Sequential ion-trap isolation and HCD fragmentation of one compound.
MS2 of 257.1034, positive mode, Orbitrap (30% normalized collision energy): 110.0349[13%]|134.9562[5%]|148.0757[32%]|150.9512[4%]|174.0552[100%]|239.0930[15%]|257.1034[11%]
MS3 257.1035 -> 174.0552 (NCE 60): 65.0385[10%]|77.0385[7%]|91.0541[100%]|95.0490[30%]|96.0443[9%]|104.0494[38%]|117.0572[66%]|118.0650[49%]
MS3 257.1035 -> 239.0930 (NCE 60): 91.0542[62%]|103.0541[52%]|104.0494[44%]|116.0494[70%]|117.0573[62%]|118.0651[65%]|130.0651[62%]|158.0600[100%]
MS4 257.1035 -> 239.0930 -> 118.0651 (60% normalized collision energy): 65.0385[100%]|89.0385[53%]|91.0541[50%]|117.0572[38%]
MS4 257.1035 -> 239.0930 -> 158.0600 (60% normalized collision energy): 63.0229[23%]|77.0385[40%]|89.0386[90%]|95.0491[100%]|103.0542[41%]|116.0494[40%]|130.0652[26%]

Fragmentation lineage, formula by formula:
C13H13N4O2+ -(C3H5N3)-> C10H8NO2+
C13H13N4O2+ -(H2O)-> C13H11N4O+ -(C5H3N3O)-> C8H8N+
C13H13N4O2+ -(H2O)-> C13H11N4O+ -(C3H3N3)-> C10H8NO+
{"adduct": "[M+H]+", "formula": "C13H12N4O2", "smiles": "O=C1CCc2cc(C(=O)Nc3ccn[nH]3)ccc2N1"}
